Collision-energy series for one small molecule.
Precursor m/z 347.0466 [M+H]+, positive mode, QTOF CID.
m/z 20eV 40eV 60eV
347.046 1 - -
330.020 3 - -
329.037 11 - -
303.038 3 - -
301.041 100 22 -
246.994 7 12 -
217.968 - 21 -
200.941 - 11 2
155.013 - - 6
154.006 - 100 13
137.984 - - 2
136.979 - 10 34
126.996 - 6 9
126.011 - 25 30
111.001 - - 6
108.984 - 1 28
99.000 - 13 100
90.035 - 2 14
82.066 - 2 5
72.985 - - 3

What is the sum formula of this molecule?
C13H15ClN2O5S
Annotated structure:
NC(=O)c1cc(Cl)cc(S(=O)(=O)N2CCCC(C(=O)O)C2)c1
